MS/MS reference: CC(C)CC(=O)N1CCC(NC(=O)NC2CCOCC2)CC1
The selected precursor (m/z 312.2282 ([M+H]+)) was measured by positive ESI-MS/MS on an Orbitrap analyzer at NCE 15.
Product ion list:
INTENSE (>30%) at m/z 102.0914 [C5H12NO+], 185.1651 [C10H21N2O+], 211.1446 [C11H19N2O2+].
MODERATE (5-30%) at m/z 312.2288 [C16H30N3O3+].
FAINT (<5%) at m/z 84.0808 [C5H10N+], 85.0648 [C5H9O+], 101.1074 [C5H13N2+], 127.0866 [C6H11N2O+], 168.1386 [C10H18NO+], 228.1713 [C11H22N3O2+].
